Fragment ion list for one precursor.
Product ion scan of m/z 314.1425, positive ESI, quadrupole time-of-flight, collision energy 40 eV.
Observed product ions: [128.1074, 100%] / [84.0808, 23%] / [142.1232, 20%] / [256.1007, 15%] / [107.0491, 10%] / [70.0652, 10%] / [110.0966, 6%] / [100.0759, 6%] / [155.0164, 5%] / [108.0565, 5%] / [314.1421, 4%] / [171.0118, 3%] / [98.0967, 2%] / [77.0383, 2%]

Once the [M+H]+ adduct is accounted for, M = 314.1425 - 1.0073 = 313.1352 Da.
Candidate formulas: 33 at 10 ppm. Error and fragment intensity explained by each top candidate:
C13H17F2N5O2 +0.6 ppm, 100%
C15H23NO4S +1.4 ppm, 100%
C15H21ClFN3O -1.6 ppm, 98%
C16H16FN5O +4.3 ppm, 100%
C11H19N7O2S +10.0 ppm, 98%
Fragment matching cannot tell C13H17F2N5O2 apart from C15H23NO4S; the correct formula is C15H23NO4S (+1.4 ppm, RDBE 5).
Interpretation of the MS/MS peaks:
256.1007 C12H18NO3S+, loss of C3H6O
142.1232 C8H16NO+, loss of C7H8O3S
128.1074 C7H14NO+, loss of C8H10O3S
110.0966 C7H12N+, loss of C8H12O4S
107.0491 C7H7O+, loss of C8H17NO3S
84.0808 C5H10N+, loss of C10H14O4S
70.0652 C4H8N+, loss of C11H16O4S
The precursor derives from 4-[2-(3-methoxybenzenesulfonyl)ethyl]-2,5-dimethylmorpholine (C15H23NO4S), SMILES COc1cccc(S(=O)(=O)CCN2CC(C)OCC2C)c1.
